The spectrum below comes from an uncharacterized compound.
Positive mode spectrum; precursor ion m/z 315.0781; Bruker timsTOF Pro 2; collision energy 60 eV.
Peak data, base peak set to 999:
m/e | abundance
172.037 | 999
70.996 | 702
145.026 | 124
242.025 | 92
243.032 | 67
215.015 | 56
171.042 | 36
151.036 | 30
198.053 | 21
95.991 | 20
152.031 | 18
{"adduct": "[M+H]+", "neutral_mass": "314.0701", "precursor_ion": "C14H14F3N2OS+", "fragments": "243.032 C11H8F3NS+; 242.025 C11H7F3NS+; 145.026 C7H4F3+", "formula": "C14H13F3N2OS", "rdbe": "8", "groups": "amide; benzene ring; thiazole; trifluoromethyl", "smiles": "CN(C)C(=O)Cc1csc(-c2cccc(C(F)(F)F)c2)n1"}
